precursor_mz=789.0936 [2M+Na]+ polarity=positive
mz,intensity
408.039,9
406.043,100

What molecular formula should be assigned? C16H18ClN3O2S2
Which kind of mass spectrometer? Bruker timsTOF Pro 2
Which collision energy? 20 eV
Collision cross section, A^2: 268.2
